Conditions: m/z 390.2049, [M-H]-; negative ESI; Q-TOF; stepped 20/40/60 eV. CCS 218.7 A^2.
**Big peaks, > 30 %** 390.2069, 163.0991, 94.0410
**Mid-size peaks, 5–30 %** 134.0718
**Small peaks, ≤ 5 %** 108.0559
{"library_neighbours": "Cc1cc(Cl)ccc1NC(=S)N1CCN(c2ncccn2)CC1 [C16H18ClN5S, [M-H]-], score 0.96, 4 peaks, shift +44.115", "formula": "C21H25N7O", "precursor_ion": "C21H24N7O-", "fragments": "163.0991 C8H11N4-, 134.0718 C7H8N3-, 108.0559 C5H6N3-, 94.0410 C4H4N3-", "groups": "urea, benzene ring, piperazine, pyrazole", "smiles": "CCc1c(NC(=O)N2CCN(c3cnccn3)CC2)cnn1-c1cccc(C)c1"}
